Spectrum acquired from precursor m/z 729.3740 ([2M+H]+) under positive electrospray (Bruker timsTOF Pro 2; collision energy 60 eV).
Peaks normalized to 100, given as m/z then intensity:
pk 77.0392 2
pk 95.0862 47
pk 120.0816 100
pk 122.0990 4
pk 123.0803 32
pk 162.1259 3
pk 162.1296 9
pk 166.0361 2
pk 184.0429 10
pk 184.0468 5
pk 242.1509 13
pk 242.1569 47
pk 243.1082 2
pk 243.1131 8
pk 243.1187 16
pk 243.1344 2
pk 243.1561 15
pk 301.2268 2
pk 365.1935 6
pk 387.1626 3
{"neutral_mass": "364.1821", "formula": "C19H28N2O3S", "fragments": "184.0429 C8H10NO2S+; 123.0803 C8H11O+; 120.0816 C8H10N+; 95.0862 C7H11+", "smiles": "CC(C)NS(=O)(=O)Cc1ccccc1CNC(=O)C1CC2CCC1C2"}
